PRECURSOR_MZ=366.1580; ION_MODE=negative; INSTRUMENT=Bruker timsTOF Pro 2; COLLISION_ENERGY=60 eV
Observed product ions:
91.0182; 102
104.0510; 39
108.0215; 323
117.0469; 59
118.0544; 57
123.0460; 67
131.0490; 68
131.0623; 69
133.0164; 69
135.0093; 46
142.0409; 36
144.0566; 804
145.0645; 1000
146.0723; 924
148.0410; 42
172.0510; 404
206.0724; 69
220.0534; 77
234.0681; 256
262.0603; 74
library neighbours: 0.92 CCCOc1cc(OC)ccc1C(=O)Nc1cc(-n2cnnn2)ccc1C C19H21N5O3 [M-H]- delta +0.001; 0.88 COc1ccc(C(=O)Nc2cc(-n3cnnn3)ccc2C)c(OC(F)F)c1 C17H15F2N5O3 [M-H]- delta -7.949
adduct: [M-H]-
neutral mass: 367.1644
formula: C19H21N5O3
smiles: COc1ccc(C(=O)Nc2cc(-n3cnnn3)ccc2C)c(OC(C)C)c1
name: 4-methoxy-N-[2-methyl-5-(1H-1,2,3,4-tetrazol-1-yl)phenyl]-2-(propan-2-yloxy)benzamide
